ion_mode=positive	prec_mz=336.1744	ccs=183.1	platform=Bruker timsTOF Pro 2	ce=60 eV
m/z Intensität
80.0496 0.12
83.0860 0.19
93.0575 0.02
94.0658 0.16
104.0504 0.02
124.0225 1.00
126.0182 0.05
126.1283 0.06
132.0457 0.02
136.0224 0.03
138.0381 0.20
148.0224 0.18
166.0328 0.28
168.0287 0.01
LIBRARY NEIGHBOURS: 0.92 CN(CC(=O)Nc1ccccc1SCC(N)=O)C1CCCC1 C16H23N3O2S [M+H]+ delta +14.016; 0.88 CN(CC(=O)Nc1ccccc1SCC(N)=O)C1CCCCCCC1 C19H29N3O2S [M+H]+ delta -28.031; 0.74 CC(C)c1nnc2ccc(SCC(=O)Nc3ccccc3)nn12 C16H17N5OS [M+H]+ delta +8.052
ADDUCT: [M+H]+
NEUTRAL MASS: 335.1667
CANDIDATE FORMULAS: C17H25N3O2S (+1.1 ppm), C15H27FNO4P (+2.8 ppm), C22H22FNO (-4.2 ppm), C17H22FN3O3 (+7.8 ppm); 35 CHNOPSFCl formulas within 10 ppm
FORMULA: C17H25N3O2S
FRAGMENTS: 166.0328 C8H8NOS+; 148.0224 C8H6NS+; 138.0381 C7H8NS+; 124.0225 C6H6NS+; 83.0860 C6H11+
SMILES: CN(CC(=O)Nc1ccccc1SCC(N)=O)C1CCCCC1
